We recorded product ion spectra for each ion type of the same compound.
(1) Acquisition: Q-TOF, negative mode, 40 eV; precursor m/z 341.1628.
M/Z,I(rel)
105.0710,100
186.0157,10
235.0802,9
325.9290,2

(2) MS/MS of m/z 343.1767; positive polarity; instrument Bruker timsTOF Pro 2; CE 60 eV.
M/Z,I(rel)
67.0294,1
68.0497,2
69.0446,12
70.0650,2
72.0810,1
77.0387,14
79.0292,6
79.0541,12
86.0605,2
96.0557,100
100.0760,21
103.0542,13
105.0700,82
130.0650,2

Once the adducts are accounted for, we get 342.1701 from 341.1628 as [M-H]-, 342.1694 from 343.1767 as [M+H]+.
What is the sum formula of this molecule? C18H22N4O3. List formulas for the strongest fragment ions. from the [M+H]+ precursor, 105.0700 C8H9+; 103.0542 C8H7+; 100.0760 C5H10NO+; 96.0557 C4H6N3+; 77.0387 C6H5+. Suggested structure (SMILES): Cc1ccccc1CC(=O)Nc1ccn(CC(=O)N2CCOCC2)n1.
